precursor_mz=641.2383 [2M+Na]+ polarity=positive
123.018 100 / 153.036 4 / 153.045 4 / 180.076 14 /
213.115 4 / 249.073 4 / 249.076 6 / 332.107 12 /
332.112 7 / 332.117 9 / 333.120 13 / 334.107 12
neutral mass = 309.1244
formula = C15H20ClN3O2
smiles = C1(NC(=O)NC(=O)CNC(C)(C)c2cccc(Cl)c2)CC1
instrument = Bruker timsTOF Pro 2
collision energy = 60 eV
ccs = 257.5
